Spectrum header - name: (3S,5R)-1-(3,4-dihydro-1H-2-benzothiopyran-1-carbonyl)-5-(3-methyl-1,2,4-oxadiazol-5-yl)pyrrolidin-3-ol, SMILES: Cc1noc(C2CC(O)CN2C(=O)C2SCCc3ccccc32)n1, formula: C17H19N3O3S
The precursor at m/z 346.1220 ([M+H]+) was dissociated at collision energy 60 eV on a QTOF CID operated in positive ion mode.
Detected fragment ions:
# high, above 30% of base peak
149.0428	115.0547
# mid, 5-30%
135.0815	134.0196	116.0623	91.0546	86.0607
# low, below 5%
151.0382	120.0572	105.0710	103.0535	68.0495
